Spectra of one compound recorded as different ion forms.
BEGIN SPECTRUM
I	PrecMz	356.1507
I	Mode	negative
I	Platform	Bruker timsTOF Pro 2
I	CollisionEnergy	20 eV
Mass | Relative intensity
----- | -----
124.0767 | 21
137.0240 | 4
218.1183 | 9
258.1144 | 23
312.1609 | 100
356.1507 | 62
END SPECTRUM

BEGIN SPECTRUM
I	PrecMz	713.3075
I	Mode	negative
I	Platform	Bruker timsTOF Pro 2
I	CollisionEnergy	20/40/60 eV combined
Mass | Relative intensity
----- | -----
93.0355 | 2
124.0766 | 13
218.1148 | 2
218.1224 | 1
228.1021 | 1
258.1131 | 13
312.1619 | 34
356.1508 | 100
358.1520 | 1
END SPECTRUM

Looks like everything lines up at 357.1580 from 356.1507 as [M-H]-, 357.1574 from 713.3075 as [2M-H]- neutral.
Formula: C20H23NO5
Fragments: from the [2M-H]- precursor, 356.1508 C20H22NO5-, 312.1619 C19H22NO3-, 258.1131 C15H16NO3-, 124.0766 C7H10NO-
Smiles: Cc1oc(CN(C)C(=O)C2CCCOC2c2ccccc2)cc1C(=O)O
